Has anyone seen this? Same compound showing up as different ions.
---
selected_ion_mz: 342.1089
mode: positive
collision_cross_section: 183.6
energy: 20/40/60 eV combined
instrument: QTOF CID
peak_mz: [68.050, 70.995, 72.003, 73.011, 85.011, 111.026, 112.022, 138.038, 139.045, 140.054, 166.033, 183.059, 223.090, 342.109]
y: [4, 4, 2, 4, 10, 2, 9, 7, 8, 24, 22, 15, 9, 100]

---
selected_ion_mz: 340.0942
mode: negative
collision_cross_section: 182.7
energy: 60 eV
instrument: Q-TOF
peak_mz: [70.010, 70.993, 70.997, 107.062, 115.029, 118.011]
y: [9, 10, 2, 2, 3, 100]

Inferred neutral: 341.1016 from 342.1089 as [M+H]+, 341.1015 from 340.0942 as [M-H]-
1. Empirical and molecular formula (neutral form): C15H17F2N3O2S
2. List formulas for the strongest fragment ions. from the [M-H]- precursor, 118.011 C4H2F2NO-; 70.010 C3HFN-
3. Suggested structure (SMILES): Cc1nc(C2CC2)sc1C(=O)NC(C)(C)c1cc(C(F)F)on1
